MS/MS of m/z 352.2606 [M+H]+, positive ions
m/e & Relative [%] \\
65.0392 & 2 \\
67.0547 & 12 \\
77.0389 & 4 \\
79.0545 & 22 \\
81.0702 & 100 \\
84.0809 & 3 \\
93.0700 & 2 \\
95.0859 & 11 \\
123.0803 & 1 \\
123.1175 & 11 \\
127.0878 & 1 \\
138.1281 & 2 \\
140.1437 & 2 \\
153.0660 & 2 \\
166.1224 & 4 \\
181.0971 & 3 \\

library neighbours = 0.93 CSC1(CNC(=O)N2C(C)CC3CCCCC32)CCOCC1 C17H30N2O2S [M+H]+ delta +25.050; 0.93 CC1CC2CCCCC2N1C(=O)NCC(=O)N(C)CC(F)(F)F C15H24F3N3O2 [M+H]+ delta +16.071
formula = C19H33N3O3
precursor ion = C19H34N3O3+
diagnostic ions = 84.0809 = tetrahydropyridinium (piperidine type)
name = N-[1-(3-methoxypropanoyl)piperidin-4-yl]-2-methyl-octahydro-1H-indole-1-carboxamide
smiles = COCCC(=O)N1CCC(NC(=O)N2C(C)CC3CCCCC32)CC1
instrument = Bruker timsTOF Pro 2
collision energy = 60 eV
ccs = 184.5
